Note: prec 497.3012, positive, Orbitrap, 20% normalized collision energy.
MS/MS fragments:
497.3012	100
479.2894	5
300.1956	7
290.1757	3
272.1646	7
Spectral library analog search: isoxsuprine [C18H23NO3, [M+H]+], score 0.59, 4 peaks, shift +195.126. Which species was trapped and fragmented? [M+H]+. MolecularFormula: C29H40N2O5. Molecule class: Alkaloids and derivatives > Emetine alkaloids. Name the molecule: challenge-213. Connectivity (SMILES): COc1cc2c(cc1OC)CC[N+]1([O-])CC(CC)C(CC3NCCc4cc(OC)c(OC)cc43)CC21.
